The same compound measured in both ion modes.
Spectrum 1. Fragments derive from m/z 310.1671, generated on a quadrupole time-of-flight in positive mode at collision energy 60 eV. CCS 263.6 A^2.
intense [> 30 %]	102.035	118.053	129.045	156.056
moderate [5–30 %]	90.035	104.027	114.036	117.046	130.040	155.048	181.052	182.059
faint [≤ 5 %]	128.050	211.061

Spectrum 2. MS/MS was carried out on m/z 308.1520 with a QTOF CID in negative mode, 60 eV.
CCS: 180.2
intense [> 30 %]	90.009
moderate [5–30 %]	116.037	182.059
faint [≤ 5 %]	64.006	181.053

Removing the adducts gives 309.1598 from 310.1671 as [M+H]+; 309.1593 from 308.1520 as [M-H]-.
1. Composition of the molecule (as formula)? C17H19N5O
2. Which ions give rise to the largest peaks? from the [M+H]+ precursor, 181.052 C10H5N4+, 156.056 C9H6N3+, 155.048 C11H7O+, 128.050 C9H6N+, 90.035 C6H4N+
3. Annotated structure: c1(-n2ncc(C#N)c2N)ccc(C(=O)N(CC)CC(=C)C)cc1
